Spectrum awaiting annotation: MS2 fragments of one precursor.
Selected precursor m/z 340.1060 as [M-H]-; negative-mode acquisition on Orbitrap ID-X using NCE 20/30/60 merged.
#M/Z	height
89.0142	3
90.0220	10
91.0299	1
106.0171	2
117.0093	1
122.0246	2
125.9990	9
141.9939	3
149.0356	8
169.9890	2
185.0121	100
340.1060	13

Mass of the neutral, [M-H]- basis: 340.1060 + 1.0073 = 341.1133 Da
Of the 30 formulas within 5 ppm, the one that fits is C15H20ClN3O4 (-2.8 ppm, RDBE 7).
Sub-formulas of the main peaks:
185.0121 C7H6ClN2O2-, loss of C8H13NO2
149.0356 C7H5N2O2-, loss of C8H14ClNO2
125.9990 C5H3ClN2-, loss of C10H16NO4
90.0220 C5H2N2-, loss of C10H17ClNO4
89.0142 C5HN2-, loss of C10H18ClNO4
Compound: COC(=O)c1ncc(NC(=O)NCC2CCCC(C)O2)cc1Cl; Formula: C15H20ClN3O4
